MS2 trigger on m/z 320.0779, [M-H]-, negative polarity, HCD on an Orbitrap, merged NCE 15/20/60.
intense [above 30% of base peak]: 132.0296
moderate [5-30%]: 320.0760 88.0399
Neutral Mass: 321.0849
Precursor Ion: C15H14NO7-
Fragments: 132.0296 C4H6NO4-, 88.0399 C3H6NO2-
Formula: C15H15NO7
Rdbe: 9
Class: Hydroxycoumarins
Groups: carboxylic acid, phenol, tertiary amine, benzene ring
Name: Calcein Blue
Smiles: Cc1cc(=O)oc2c(CN(CC(=O)O)CC(=O)O)c(O)ccc12
